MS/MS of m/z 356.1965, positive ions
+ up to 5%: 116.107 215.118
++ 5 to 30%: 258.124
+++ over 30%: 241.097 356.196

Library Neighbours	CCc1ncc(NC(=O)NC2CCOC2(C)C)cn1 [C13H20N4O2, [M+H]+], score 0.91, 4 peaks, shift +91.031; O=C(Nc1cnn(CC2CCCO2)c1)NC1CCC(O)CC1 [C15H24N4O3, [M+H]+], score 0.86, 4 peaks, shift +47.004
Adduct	[M+H]+
Neutral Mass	355.1896
Candidate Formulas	C20H25N3O3 (-1.0 ppm), C12H27ClFN7O2 (-1.8 ppm), C17H26FN3O4 (-4.3 ppm), C13H30FN5OS2 (+4.6 ppm); 20 CHNOPSFCl formulas within 5 ppm
Formula	C20H25N3O3
Fragments	258.124 C14H16N3O2+, 241.097 C14H13N2O2+
Smiles	Cc1cccc(Oc2ccc(NC(=O)NC3(C)CCOCC3)cn2)c1C
Instrument	Orbitrap ID-X
Collision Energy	NCE 20
